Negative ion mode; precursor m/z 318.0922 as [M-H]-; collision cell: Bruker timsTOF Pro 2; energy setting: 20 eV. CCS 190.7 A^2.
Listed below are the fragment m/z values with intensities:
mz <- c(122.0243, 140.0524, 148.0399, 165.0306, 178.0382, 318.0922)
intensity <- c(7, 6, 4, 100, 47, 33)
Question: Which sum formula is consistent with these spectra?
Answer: C15H17N3O3S
Question: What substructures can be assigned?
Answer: amide, nitro, benzene ring, thiazole
Question: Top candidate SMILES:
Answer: CCc1nc(CCNC(=O)c2ccc([N+](=O)[O-])cc2)sc1C
